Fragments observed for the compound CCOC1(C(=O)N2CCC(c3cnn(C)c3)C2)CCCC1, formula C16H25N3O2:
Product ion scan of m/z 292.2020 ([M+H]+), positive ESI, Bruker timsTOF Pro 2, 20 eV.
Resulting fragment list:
85.065 32 C5H9O+
95.050 46 C6H7O+
113.097 92 C7H13O+
135.093 130 C8H11N2+
152.119 122 C8H14N3+
178.098 310 C9H12N3O+
218.166 74 C13H20N3+
246.161 999 C14H20N3O+
292.203 55 C16H26N3O2+
Collision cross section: 170.9
